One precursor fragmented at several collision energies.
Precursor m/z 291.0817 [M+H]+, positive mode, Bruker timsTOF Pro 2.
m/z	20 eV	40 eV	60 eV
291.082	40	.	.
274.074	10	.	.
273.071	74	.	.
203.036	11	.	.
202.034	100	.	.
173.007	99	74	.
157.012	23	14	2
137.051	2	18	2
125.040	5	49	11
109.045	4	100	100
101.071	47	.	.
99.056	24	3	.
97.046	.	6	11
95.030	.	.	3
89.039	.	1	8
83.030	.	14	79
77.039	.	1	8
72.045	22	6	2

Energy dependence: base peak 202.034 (C8H9FNO2S+) at low CE -> 109.045 (C7H6F+) at high CE.
Formula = C11H15FN2O4S
Smiles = Cc1ccc(S(=O)(=O)NCC(=O)NCCO)c(F)c1
